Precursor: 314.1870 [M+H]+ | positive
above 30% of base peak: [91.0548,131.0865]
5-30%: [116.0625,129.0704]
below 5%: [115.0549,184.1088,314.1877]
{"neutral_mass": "313.1790", "formula": "C18H23N3O2", "smiles": "CCc1nnc(C2CN(CC(C)=Cc3ccccc3)CCO2)o1", "name": "2-(5-ethyl-1,3,4-oxadiazol-2-yl)-4-(2-methyl-3-phenylprop-2-en-1-yl)morpholine", "instrument": "Bruker timsTOF Pro 2", "collision_energy": "stepped 20/40/60 eV", "ccs": "180.4"}
